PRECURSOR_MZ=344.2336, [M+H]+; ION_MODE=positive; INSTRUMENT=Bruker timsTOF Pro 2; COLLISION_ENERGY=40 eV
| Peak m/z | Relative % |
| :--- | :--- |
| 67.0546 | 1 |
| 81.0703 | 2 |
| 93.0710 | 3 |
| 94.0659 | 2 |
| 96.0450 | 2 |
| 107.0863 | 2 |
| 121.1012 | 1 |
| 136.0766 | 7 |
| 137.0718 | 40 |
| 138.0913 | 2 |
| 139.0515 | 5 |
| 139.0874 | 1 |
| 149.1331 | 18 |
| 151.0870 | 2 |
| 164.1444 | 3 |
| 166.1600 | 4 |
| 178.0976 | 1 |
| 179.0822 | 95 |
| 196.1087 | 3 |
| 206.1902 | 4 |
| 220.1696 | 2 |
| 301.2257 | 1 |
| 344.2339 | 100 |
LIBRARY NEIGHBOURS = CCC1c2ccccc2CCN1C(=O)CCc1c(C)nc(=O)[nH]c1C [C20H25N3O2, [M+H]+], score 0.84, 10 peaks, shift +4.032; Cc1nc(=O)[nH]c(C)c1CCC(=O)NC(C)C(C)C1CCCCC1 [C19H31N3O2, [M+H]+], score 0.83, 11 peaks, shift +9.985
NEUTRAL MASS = 343.2260
FORMULA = C20H29N3O2
GROUPS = amide, pyrimidine
SMILES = Cc1nc(=O)[nH]c(C)c1CCC(=O)NCC1C2CC3CC(C2)CC1C3
NAME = N-[(adamantan-2-yl)methyl]-3-(4,6-dimethyl-2-oxo-1,2-dihydropyrimidin-5-yl)propanamide
